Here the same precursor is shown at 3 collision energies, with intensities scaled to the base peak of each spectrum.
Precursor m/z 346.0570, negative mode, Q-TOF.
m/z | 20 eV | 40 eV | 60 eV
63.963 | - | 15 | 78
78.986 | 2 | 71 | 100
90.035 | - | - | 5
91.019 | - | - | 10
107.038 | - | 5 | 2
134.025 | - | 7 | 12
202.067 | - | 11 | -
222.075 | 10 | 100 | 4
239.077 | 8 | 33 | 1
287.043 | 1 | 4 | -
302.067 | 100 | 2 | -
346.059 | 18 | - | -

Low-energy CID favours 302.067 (C13H14F2NO3S-), whereas high-energy CID favours 78.986 (CH3O2S-).
{"adduct": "[M-H]-", "fragments": "302.067 C13H14F2NO3S-, 222.075 C12H10F2NO-, 202.067 C12H9FNO-, 134.025 C7H4NO2-, 78.986 CH3O2S-, 63.963 O2S-", "formula": "C14H15F2NO5S", "smiles": "c1c(C(=O)O)cc(NC(=O)CC2CC(F)(F)C2)cc1S(C)(=O)=O"}
